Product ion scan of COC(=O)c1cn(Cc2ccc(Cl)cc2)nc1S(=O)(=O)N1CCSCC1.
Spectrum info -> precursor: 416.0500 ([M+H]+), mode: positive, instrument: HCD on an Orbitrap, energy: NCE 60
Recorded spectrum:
68.0491[57] 86.0055[41] 91.0537[24] 101.0290[1000] 125.0148[672] 165.0220[67] 183.0328[51]
